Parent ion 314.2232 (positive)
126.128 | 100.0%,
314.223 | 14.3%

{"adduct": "[M+H]+", "formula": "C19H27N3O", "smiles": "Cc1nc(-c2cccc(NC(C)C3CCN(C)CC3)c2)oc1C", "instrument": "Bruker timsTOF Pro 2", "collision_energy": "20 eV", "ccs": "177.8"}
